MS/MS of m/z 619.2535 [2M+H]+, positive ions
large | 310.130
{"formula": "C16H15N5O2", "instrument": "Bruker timsTOF Pro 2", "collision_energy": "20 eV", "ccs": "242.3"}
